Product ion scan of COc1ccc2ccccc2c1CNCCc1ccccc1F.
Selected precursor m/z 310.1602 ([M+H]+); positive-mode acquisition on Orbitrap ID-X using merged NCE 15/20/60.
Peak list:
m/z	rel. int.
115.0541	77
128.0620	25
141.0697	811
143.0854	40
171.0805	1000
